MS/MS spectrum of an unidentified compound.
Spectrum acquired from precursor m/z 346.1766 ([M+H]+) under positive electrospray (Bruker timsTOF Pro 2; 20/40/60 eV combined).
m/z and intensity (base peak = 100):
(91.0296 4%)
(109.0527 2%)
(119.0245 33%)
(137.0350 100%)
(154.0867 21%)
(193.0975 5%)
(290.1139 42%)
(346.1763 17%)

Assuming [M+H]+, what neutral mass results? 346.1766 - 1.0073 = 345.1693 Da.
Formula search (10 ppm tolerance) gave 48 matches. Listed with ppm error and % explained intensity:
C11H23N9O2S -0.6 ppm, 100%
C18H23N3O4 +1.4 ppm, 100%
C12H24N7O3P +4.3 ppm, 100%
Parsimony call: C18H23N3O4 (+1.4 ppm, RDBE 9) beats C11H23N9O2S, which covers the fragments equally but needs more heteroatom kinds.
Assigned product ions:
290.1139 C14H16N3O4+, loss of butene (C4H8)
193.0975 C10H13N2O2+, loss of C8H11NO2
154.0867 C8H12NO2+, loss of C10H12N2O2
137.0350 C6H5N2O2+, loss of C12H19NO2
119.0245 C6H3N2O+, loss of C12H21NO3
Annotated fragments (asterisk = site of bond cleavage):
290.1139 *Oc1ccc(NC(=O)N2CCOC(c3ccco3)C2)cn1
193.0975 *C(=O)Nc1ccc(OCC(C)C)nc1
154.0867 *N1CCOC(c2ccco2)C1
137.0350 *Oc1ccc(NC(*)=O)cn1
Conclusion: 2-(furan-2-yl)-N-[6-(2-methylpropoxy)pyridin-3-yl]morpholine-4-carboxamide, C18H23N3O4, CC(C)COc1ccc(NC(=O)N2CCOC(c3ccco3)C2)cn1.
